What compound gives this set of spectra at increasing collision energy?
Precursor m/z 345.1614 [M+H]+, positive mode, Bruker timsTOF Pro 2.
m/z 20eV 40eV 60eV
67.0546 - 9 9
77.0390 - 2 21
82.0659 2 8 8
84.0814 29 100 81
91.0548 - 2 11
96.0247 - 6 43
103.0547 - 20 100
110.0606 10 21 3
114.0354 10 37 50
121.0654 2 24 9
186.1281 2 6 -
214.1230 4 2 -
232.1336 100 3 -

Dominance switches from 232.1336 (C14H18NO2+) to 103.0547 (C8H7+) across the collision energy range.
FORMULA	C19H21FN2O3
SMILES	O=C(C(O)Cc1ccccc1)N1CCC(Oc2ncccc2F)CC1
NAME	(2S)-1-{4-[(3-fluoropyridin-2-yl)oxy]piperidin-1-yl}-2-hydroxy-3-phenylpropan-1-one
